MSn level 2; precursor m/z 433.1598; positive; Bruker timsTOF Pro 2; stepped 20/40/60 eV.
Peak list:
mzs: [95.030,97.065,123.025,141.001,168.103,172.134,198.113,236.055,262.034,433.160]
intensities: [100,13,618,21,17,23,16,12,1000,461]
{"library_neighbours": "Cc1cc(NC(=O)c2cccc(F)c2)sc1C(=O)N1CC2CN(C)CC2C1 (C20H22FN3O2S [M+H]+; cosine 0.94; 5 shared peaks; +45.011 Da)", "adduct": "[M+H]+", "neutral_mass": "432.1519", "candidate_formulas": "C22H25FN2O4S (+1.4 ppm), C14H21FN8O7 (+1.9 ppm), C27H25FO2S (-7.9 ppm); 209 CHNOPSFCl formulas within 10 ppm", "formula": "C22H25FN2O4S", "fragments": "262.034 C13H9FNO2S+, 123.025 C7H4FO+, 95.030 C6H4F+", "smiles": "Cc1cc(NC(=O)c2cccc(F)c2)sc1C(=O)N1CC(C)OC2(CCOCC2)C1", "name": "3-fluoro-N-(4-methyl-5-{2-methyl-1,9-dioxa-4-azaspiro[5.5]undecane-4-carbonyl}thiophen-2-yl)benzamide"}
